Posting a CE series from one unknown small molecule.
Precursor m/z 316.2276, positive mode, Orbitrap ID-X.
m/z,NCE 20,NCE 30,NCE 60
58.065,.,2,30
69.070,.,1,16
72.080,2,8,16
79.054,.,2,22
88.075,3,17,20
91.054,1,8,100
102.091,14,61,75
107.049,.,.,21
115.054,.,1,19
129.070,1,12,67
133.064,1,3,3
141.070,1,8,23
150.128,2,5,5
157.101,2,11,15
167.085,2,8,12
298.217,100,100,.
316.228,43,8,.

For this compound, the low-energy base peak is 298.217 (C20H28NO+) and the high-energy base peak is 91.054 (C7H7+).
Adduct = [M+H]+
Fragments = 298.217 C20H28NO+, 167.085 C13H11+, 157.101 C12H13+, 141.070 C11H9+, 129.070 C10H9+, 115.054 C9H7+, 107.049 C7H7O+, 102.091 C5H12NO+
Formula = C20H29NO2
Smiles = CCN(CC#CCC(O)(c1ccccc1)C1CCCC1)CCO
